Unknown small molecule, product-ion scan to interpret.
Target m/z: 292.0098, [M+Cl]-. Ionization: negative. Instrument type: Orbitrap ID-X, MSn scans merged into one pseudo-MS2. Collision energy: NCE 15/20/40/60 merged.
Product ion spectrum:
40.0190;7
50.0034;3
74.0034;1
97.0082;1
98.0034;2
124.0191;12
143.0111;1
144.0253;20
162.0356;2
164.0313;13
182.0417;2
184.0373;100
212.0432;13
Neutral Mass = 257.0412
Precursor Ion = C10H6ClF3N3O2-
Fragments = 212.0432 C9H5F3N3-
Formula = C10H6F3N3O2
Rdbe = 8
Groups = carboxylic acid; benzene ring; trifluoromethyl
Smiles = O=C(O)c1cn(-c2cccc(C(F)(F)F)c2)nn1
